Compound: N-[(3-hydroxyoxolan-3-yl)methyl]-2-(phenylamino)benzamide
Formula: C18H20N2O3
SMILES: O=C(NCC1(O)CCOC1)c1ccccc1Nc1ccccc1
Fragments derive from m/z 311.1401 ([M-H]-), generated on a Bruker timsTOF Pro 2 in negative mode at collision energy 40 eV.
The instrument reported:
# Dominant (over 30%)
168.082 193.078
# Intermediate (5 to 30%)
166.066 211.087 92.050
# Minor (up to 5%)
225.104 136.040
CCS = 187.0
